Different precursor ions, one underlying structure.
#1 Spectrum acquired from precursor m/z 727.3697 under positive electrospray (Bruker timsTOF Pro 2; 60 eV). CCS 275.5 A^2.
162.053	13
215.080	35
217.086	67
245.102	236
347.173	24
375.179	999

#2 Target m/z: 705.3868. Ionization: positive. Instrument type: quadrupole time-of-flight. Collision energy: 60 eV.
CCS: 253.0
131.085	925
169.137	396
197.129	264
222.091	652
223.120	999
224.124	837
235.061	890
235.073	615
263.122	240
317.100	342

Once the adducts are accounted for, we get 352.1902 from 727.3697 as [2M+Na]+, 352.1898 from 705.3868 as [2M+H]+.
1. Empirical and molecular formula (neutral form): C20H24N4O2
2. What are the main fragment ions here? from the [2M+H]+ precursor, 223.120 C10H15N4O2+; 131.085 C10H11+
3. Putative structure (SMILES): O=C(c1cn(C2CCOC2)nn1)N(C1CC1)C1CCCc2ccccc21
4. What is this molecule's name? N-cyclopropyl-1-(oxolan-3-yl)-N-(1,2,3,4-tetrahydronaphthalen-1-yl)-1H-1,2,3-triazole-4-carboxamide
